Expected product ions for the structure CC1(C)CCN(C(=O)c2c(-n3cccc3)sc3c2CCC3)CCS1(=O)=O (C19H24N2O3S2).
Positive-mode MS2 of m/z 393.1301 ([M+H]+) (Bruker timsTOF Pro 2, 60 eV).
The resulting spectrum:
```
130.0658 [14];
154.0660 [45];
155.0736 [57];
171.0269 [13] C11H7S+;
173.0304 [19];
187.0455 [11];
188.0537 [100] C11H10NS+;
216.0487 [38] C12H10NOS+
```
Ion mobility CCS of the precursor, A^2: 183.8
